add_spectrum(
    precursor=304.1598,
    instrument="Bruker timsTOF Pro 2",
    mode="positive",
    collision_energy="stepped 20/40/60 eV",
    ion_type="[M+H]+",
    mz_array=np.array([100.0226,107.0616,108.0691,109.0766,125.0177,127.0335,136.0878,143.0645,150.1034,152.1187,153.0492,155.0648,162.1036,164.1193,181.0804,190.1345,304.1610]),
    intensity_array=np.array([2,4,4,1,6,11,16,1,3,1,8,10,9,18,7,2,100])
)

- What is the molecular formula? C15H21N5S
- Annotation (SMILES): Cc1cc(N2CCCN(c3nc(C)cs3)CC2)nc(C)n1
- Best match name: 1-(2,6-dimethylpyrimidin-4-yl)-4-(4-methyl-1,3-thiazol-2-yl)-1,4-diazepane
